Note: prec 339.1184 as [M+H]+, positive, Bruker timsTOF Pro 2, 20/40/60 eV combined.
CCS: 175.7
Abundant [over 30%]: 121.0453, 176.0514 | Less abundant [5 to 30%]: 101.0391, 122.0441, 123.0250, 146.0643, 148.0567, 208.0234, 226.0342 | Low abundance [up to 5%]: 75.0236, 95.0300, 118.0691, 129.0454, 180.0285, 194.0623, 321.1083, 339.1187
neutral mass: 338.1100
precursor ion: C16H20FN2O3S+
fragments: 321.1083 C16H18FN2O2S+; 226.0342 C10H9FNO2S+; 208.0234 C10H7FNOS+; 176.0514 C10H7FNO+; 148.0567 C9H7FN+; 146.0643 C6H12NOS+
neutral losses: H2O (water) to 321.1083
formula: C16H19FN2O3S
rdbe: 8
groups: amide, benzene ring, aryl fluoride
smiles: CCCNC(=O)C(C)S(=O)Cc1coc(-c2ccc(F)cc2)n1
